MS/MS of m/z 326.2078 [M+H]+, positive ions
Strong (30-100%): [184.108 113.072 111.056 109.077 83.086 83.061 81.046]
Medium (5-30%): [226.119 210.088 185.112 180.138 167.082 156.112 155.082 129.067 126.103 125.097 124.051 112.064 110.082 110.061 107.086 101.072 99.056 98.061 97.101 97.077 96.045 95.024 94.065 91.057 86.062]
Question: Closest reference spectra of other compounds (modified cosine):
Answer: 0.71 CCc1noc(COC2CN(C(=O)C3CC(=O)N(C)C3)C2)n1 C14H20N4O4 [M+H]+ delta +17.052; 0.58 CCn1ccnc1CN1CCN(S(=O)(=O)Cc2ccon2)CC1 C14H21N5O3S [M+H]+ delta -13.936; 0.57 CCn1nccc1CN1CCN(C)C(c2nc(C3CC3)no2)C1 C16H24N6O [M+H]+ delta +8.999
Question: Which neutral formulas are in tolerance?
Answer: C16H27N3O4 (+1.1 ppm), C16H27F4NO (-7.2 ppm), C14H26F3N3O2 (+8.6 ppm); 22 CHNOPSFCl formulas within 10 ppm
Question: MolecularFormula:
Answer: C16H27N3O4
Question: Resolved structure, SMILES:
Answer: N1(C(=O)CC(O)CC(C)(C)C)CC(OCc2nc(CC)no2)C1
Question: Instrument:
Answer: Bruker timsTOF Pro 2
Question: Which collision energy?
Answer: 40 eV
Question: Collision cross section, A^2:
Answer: 186.6
